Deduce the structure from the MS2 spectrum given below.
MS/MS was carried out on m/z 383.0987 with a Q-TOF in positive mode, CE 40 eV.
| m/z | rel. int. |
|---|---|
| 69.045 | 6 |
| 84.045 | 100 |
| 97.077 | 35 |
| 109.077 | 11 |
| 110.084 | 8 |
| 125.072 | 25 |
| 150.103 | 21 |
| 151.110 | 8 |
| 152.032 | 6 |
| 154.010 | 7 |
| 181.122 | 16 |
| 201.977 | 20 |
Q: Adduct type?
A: [M+H]+
Q: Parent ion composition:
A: C16H17F2N4O3S+
Q: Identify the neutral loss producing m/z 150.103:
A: C8H5F2NO3S
Q: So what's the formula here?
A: C16H16F2N4O3S
Q: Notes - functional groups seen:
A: nitrile; sulfonamide; benzene ring; pyrazole; aryl fluoride
Q: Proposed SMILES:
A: CCn1cc(C2OCCC2NS(=O)(=O)c2c(F)cc(C#N)cc2F)cn1
